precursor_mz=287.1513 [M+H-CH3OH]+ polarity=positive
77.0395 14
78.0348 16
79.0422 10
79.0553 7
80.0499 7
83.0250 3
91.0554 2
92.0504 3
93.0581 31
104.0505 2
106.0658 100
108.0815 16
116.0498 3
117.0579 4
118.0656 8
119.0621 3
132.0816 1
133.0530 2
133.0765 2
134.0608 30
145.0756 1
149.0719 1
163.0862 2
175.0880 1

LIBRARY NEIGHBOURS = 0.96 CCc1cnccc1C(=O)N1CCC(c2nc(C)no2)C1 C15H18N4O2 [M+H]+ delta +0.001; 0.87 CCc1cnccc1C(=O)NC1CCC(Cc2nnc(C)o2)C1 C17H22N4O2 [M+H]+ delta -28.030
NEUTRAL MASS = 318.1692
CANDIDATE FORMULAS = C16H22N4O3 (+3.3 ppm), C14H24F2N4S (+4.0 ppm), C15H26O7 (+7.5 ppm), C13H23F5N2O (-8.9 ppm); 24 CHNOPSFCl formulas within 10 ppm
FORMULA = C16H22N4O3
GROUPS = ester, methoxy, tertiary amine, piperidine, furan
SMILES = COC(=O)c1oc(C(C)N2CCC(c3nnc[nH]3)CC2)cc1C
NAME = methyl 3-methyl-5-{1-[4-(4H-1,2,4-triazol-3-yl)piperidin-1-yl]ethyl}furan-2-carboxylate
INSTRUMENT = Bruker timsTOF Pro 2
COLLISION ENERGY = 60 eV
CCS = 170.6
